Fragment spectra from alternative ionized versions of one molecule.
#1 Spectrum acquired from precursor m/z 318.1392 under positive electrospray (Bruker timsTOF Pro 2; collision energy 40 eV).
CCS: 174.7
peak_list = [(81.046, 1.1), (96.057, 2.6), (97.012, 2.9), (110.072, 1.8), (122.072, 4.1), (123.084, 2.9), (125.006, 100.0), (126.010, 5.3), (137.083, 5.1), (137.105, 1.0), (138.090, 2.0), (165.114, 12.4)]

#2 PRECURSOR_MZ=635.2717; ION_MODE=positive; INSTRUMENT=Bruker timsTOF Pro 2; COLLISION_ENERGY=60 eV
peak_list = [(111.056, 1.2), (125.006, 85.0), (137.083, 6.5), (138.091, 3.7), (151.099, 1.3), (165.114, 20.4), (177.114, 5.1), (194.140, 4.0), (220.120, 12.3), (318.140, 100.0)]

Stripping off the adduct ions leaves 317.1319 from 318.1392 as [M+H]+, 317.1322 from 635.2717 as [2M+H]+.
- Formula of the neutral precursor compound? C15H19N5OS
- List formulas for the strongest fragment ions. from the [M+H]+ precursor, 165.114 C8H13N4+; 137.083 C6H9N4+; 125.006 C6H5OS+; 122.072 C6H8N3+
- Tentative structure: Cc1ccc(C(=O)N2CC(N3CCn4c(C)nnc4C3)C2)s1
